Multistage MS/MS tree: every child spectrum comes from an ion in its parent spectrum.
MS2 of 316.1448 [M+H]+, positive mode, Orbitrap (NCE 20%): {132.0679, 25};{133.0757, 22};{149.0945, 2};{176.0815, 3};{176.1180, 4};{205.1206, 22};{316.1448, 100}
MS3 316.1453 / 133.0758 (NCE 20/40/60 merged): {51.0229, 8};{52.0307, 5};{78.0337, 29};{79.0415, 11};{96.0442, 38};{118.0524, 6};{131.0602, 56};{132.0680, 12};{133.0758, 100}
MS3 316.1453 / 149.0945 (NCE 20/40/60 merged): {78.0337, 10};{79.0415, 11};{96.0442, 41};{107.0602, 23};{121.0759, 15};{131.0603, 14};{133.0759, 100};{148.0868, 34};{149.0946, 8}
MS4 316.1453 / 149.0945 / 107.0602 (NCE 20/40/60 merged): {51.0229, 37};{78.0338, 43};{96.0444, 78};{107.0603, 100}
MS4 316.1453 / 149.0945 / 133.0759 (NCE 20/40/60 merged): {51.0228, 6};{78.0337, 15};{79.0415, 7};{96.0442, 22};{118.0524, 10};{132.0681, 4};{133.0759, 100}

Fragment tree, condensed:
C17H19FN3O2+, minus C9H10FNO2 gives C8H9N2+
C17H19FN3O2+, minus C9H8FO2 gives C8H11N3+, minus C2H4N gives C6H7N2+
C17H19FN3O2+, minus C9H8FO2 gives C8H11N3+, minus H2N gives C8H9N2+
What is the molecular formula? C17H18FN3O2. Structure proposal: CC(Oc1ccccc1F)C(=O)NC1CN(c2ccccn2)C1. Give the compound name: 2-(2-fluorophenoxy)-N-[1-(pyridin-2-yl)azetidin-3-yl]propanamide.
